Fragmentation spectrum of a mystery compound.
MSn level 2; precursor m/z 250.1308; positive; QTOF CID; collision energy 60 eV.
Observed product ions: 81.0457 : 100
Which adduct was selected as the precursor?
[M+H]+
Chemical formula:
C11H15N5O2
Candidate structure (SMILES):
Cc1noc(C(C)(C)NC(=O)Cn2cccn2)n1
